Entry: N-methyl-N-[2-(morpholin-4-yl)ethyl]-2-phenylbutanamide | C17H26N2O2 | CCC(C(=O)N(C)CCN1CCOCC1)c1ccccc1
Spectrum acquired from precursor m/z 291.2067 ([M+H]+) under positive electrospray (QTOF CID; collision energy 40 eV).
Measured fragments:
peak_mz = { 86.060, 91.054, 114.091, 119.086, 132.081, 174.092, 175.099, 204.139 };
rel_int = { 0.07, 0.35, 0.02, 0.06, 0.04, 0.14, 0.81, 1.00 };
Ion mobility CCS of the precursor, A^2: 168.8
